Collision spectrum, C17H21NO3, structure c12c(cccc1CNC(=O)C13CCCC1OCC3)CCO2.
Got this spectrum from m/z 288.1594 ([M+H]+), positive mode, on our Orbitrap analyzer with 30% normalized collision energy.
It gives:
111.080	9	C7H11O+
133.064	100	C9H9O+
139.075	10	C8H11O2+
168.102	2	C9H14NO2+
215.093	3	C13H13NO2+
